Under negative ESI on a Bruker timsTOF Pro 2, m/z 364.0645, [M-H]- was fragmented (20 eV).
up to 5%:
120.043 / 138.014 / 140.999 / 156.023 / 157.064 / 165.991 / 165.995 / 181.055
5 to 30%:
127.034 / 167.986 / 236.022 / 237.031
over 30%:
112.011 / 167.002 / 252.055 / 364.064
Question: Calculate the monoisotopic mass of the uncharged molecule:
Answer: 365.0713
Question: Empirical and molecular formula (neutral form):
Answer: C15H16ClN5O2S
Question: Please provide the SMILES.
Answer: COc1ccc(Cl)cc1NC(=O)CN(C)c1nn2cc(C)nc2s1
